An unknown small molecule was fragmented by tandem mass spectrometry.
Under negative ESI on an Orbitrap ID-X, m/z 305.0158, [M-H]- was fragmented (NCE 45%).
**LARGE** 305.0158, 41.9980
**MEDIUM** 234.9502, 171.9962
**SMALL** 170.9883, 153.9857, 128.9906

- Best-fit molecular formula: C11H12ClFN2O3S
- Please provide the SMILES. O=C(NS(=O)(=O)N1CCCC1)c1ccc(F)c(Cl)c1
